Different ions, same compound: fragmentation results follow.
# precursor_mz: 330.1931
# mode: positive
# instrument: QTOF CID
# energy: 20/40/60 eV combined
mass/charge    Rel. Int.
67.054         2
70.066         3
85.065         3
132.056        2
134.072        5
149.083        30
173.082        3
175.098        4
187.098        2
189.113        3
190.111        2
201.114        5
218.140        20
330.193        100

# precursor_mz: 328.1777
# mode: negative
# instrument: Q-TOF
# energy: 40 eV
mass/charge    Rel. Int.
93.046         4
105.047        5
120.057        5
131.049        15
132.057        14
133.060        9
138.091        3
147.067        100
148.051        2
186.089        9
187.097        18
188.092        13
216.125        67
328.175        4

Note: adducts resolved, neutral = 329.1858 from 330.1931 as [M+H]+; 329.1850 from 328.1777 as [M-H]-.
{"formula": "C17H23N5O2", "fragments": "from the [M-H]- precursor, 216.125 C11H14N5-, 188.092 C9H10N5-, 187.097 C10H11N4-, 147.067 C7H7N4-, 132.057 C7H6N3-", "smiles": "Cc1cn2nc(NC3CCN(C(=O)C4CCCOC4)C3)ccc2n1"}
